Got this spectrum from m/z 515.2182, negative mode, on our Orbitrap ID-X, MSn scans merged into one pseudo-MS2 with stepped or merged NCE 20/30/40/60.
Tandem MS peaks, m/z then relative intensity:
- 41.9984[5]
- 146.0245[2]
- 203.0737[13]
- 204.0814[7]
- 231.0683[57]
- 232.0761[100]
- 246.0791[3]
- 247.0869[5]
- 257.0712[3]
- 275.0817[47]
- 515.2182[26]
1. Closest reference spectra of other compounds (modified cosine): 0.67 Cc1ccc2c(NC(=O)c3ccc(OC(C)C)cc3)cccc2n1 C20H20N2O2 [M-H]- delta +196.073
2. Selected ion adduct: [M-H]-
3. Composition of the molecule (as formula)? C31H28N6O2
4. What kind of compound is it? Organoheterocyclic compounds > Isoindoles and derivatives > Isoindolines
5. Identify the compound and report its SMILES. c1(C2NC(=O)c3ccc(O)cc32)c(CNCc2ccc3ccn(Cc4cn(C)cn4)c3c2)[nH]c2ccccc12
